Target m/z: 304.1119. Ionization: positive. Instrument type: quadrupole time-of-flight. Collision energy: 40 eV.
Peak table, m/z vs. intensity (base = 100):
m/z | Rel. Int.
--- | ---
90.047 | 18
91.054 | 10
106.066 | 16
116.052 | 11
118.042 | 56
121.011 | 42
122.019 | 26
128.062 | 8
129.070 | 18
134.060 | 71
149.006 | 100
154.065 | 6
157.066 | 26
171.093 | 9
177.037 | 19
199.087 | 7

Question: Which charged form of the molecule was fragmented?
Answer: [M+H]+
Question: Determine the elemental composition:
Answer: C15H17N3O2S
Question: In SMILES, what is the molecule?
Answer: C1(c2noc(C(C)SCc3cccc(C(N)=O)c3)n2)CC1
